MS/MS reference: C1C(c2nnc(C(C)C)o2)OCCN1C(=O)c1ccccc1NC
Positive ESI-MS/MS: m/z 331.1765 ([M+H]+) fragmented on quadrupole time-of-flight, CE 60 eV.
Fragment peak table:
**major, >30%** 134.061 [C8H8NO+],116.050 [C8H6N+],106.066 [C7H8N+],91.055 [C7H7+],79.055 [C6H7+],77.039 [C6H5+]
**moderate, 5-30%** 132.045 [C8H6NO+],105.034 [C7H5O+],89.039 [C7H5+]
**minor, <5%** 107.049 [C7H7O+],104.050 [C7H6N+]
